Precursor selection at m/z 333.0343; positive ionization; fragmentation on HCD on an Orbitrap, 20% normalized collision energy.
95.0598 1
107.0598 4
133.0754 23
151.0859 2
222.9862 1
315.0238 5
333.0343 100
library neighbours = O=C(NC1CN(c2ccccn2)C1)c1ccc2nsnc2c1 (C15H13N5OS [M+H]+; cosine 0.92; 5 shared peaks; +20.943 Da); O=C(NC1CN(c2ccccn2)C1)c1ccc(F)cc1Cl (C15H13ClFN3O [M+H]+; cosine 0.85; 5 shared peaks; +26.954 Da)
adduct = [M+H]+
formula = C14H13BrN4O
neutral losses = H2O (water) to 315.0238
smiles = O=C(NC1CN(c2ccccn2)C1)c1cncc(Br)c1
name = 5-bromo-N-[1-(pyridin-2-yl)azetidin-3-yl]pyridine-3-carboxamide
